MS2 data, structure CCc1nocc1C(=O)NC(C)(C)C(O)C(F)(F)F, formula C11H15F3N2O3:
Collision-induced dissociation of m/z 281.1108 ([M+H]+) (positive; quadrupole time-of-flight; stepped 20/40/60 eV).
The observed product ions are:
68.0136: 44 <C3H2NO+>, 96.0084: 65 <C4H2NO2+>, 96.0448: 3 <C5H6NO+>, 124.0397: 100 <C6H6NO2+>, 140.0684: 3 <C5H9F3N+>, 141.0662: 49 <C6H9N2O2+>, 244.0782: 2 <C11H12F2NO3+>, 264.0843: 22 <C11H13F3NO3+>, 281.1109: 31 <C11H16F3N2O3+>
